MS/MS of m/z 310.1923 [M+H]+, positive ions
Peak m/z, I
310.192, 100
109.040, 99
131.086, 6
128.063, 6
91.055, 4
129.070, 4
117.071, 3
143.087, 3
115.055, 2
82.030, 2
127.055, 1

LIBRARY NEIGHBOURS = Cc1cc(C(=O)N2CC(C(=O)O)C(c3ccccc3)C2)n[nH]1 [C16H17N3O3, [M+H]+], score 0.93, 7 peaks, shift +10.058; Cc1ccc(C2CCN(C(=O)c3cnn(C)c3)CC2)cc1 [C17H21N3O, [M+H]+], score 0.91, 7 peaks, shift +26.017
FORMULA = C19H23N3O
PRECURSOR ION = C19H24N3O+
FRAGMENTS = 131.086 C10H11+; 129.070 C10H9+; 128.063 C10H8+; 109.040 C5H5N2O+; 91.055 C7H7+
GROUPS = amide, benzene ring, piperidine, pyrazole
SMILES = Cn1cc(C(=O)N2CCCC3(CCCc4ccccc43)C2)cn1
NAME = 1'-(1-methyl-1H-pyrazole-4-carbonyl)-3,4-dihydro-2H-spiro[naphthalene-1,3'-piperidine]
INSTRUMENT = Bruker timsTOF Pro 2
COLLISION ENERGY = stepped 20/40/60 eV
CCS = 174.0
